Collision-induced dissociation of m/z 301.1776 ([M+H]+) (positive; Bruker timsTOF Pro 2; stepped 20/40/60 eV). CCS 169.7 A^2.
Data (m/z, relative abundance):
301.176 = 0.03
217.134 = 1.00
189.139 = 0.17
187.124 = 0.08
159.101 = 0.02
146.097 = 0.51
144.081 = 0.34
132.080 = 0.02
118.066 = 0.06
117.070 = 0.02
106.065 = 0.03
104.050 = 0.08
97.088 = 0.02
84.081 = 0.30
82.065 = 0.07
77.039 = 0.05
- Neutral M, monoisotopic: 300.1699
- Note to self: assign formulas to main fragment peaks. 217.134 C13H17N2O+; 146.097 C10H12N+; 144.081 C10H10N+
- Looking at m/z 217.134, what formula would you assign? C13H17N2O+
- Notable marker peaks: 84.081 = tetrahydropyridinium (piperidine type); 77.039 = phenyl
- MolecularFormula: C15H20N6O
- DBE: 9
- Key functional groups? lactam; tertiary amine; benzene ring
- Inferred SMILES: CN(Cc1nnnn1C)C1CCCN(c2ccccc2)C1=O
- Which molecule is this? 3-{methyl[(1-methyl-1H-1,2,3,4-tetrazol-5-yl)methyl]amino}-1-phenylpiperidin-2-one
